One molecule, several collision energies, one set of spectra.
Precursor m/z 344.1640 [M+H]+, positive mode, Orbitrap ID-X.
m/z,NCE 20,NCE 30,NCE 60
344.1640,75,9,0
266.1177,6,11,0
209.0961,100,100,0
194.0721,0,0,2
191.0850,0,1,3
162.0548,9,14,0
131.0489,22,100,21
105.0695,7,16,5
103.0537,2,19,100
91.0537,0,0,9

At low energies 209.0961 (C15H13O+) dominates the spectrum; 103.0537 (C8H7+) does so at high energies.
1. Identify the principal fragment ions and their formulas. 266.1177 C17H16NO2+; 209.0961 C15H13O+; 162.0548 C9H8NO2+; 131.0489 C9H7O+; 105.0695 C8H9+; 103.0537 C8H7+
2. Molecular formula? C23H21NO2
3. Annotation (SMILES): C(Cc1ccccc1)c1ccccc1C(=O)Nc1cccc(C(C)=O)c1
